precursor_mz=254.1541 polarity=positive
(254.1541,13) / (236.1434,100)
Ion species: [M+H]+
Exact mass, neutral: 253.1467
Molecular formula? C17H19NO
Structure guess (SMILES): OC(c1ccccc1)(c1ccccc1)C1CCCN1
MS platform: Orbitrap ID-X
Energy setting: NCE 15%
